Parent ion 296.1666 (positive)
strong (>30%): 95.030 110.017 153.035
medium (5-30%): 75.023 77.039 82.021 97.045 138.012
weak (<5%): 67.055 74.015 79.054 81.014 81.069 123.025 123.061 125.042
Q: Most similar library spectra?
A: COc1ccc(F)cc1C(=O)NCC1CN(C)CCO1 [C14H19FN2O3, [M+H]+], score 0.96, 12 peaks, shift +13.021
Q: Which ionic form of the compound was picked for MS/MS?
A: [M+H]+
Q: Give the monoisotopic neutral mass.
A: 295.1584
Q: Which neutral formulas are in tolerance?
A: C16H22FNO3 (+3.2 ppm), C11H20F3N5O (-9.1 ppm), C11H25N3O4S (+9.3 ppm); 18 CHNOPSFCl formulas within 10 ppm
Q: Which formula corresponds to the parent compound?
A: C16H22FNO3
Q: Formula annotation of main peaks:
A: 153.035 C8H6FO2+, 138.012 C7H3FO2+, 110.017 C6H3FO+, 97.045 C6H6F+, 95.030 C6H4F+
Q: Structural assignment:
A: CCC(NC(=O)c1cc(F)ccc1OC)C1CCOCC1
Q: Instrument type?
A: Bruker timsTOF Pro 2
Q: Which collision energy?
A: 60 eV
Q: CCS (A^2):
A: 167.0
